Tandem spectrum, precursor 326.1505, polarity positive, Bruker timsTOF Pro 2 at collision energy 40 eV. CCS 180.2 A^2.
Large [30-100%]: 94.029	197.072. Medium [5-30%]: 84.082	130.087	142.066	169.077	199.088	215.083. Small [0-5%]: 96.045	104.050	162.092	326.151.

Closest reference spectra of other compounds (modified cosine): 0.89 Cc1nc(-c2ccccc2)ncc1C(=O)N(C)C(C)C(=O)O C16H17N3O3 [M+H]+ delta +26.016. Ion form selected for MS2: [M+H]+. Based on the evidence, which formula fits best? C18H19N3O3. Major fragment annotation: 199.088 C12H11N2O+; 197.072 C12H9N2O+; 94.029 C5H4NO+. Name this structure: 1-(4-methyl-2-phenylpyrimidine-5-carbonyl)piperidine-2-carboxylic acid. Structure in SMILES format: Cc1nc(-c2ccccc2)ncc1C(=O)N1CCCCC1C(=O)O.
